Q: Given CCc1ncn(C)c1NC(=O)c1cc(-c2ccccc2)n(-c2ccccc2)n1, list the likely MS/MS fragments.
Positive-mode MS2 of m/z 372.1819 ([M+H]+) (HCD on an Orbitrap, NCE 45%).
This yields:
data:
- [104.049, 4]
- [109.076, 6, "C6H9N2+"]
- [118.065, 3]
- [119.049, 6]
- [145.101, 6]
- [152.082, 92, "C7H10N3O+"]
- [194.096, 15]
- [221.107, 65, "C15H13N2+"]
- [247.087, 13, "C16H11N2O+"]
- [265.097, 100]
- [372.181, 4, "C22H22N5O+"]
